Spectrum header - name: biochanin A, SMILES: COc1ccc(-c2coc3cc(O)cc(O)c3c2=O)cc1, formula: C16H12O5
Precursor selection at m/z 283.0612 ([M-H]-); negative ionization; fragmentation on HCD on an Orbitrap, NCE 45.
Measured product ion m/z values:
strong (>30%): 268.0367 [C15H8O5-]
medium (5-30%): 132.0213 [C8H4O2-] 211.0392 224.0474 [C14H8O3-] 239.0341 [C14H7O4-] 240.0418 [C14H8O4-] 267.0287 [C15H7O5-]
weak (<5%): 223.0392 [C14H7O3-]
